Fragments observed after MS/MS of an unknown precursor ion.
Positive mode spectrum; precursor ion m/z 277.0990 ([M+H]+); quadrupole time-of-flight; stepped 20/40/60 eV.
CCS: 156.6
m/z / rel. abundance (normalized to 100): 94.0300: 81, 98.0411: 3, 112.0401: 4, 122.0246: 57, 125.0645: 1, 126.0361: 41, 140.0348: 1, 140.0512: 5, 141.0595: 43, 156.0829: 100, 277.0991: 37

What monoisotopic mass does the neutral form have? 276.0910. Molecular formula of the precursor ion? C14H14FN2O3+. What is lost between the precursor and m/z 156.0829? C6H3NO2. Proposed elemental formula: C14H13FN2O3. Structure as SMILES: COc1ccc(N(C)C(=O)c2ncccc2O)cc1F.
